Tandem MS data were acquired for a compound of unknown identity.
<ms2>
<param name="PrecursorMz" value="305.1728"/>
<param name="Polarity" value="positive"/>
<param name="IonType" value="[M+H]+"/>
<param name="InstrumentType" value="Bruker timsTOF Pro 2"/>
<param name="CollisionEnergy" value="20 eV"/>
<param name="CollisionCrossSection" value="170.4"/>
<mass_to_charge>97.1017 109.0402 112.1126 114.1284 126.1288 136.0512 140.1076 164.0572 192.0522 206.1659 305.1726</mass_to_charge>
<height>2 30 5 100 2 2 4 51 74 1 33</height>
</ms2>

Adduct [M+H]+ -> M = 305.1728 - 1.0073 = 304.1655 Da
Of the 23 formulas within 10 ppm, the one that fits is C14H20N6O2 (+2.5 ppm, RDBE 8).
Observed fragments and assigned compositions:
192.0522 C7H6N5O2+, loss of C7H15N
164.0572 C6H6N5O+, loss of C8H15NO
140.1076 C8H14NO+, loss of C6H7N5O
114.1284 C7H16N+, loss of C7H5N5O2
112.1126 C7H14N+, loss of C7H7N5O2
Portions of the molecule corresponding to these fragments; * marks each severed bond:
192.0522 *C(=O)Cn1nnc2c(cnn2C)c1=O
164.0572 *Cn1nnc2c(cnn2C)c1=O
140.1076 *C(=O)N1CC(C)CC(C)C1
114.1284 *N1CC(C)CC(C)C1
In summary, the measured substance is CC1CC(C)CN(C(=O)Cn2nnc3c(cnn3C)c2=O)C1, of composition C14H20N6O2.
